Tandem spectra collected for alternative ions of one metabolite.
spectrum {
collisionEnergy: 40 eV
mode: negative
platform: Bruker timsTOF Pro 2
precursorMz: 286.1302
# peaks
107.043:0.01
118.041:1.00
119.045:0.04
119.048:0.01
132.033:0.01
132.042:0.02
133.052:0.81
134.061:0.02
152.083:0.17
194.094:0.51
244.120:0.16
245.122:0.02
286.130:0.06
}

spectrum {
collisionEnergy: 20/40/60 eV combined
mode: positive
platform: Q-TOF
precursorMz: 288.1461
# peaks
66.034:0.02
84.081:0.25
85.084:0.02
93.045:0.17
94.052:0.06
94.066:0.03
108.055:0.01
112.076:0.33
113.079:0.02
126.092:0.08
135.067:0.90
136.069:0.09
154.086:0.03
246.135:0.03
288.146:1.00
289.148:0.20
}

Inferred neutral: 287.1375 from 286.1302 as [M-H]-, 287.1388 from 288.1461 as [M+H]+
Which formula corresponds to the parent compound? C14H17N5O2
Major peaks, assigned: from the [M-H]- precursor, 244.120 C12H14N5O-, 133.052 C6H5N4-, 118.041 C6H4N3-
Q: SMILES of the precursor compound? CC(=O)N1CCC(C(=O)Nc2nnc3ccccn23)CC1
Title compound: 1-acetyl-N-{[1,2,4]triazolo[4,3-a]pyridin-3-yl}piperidine-4-carboxamide
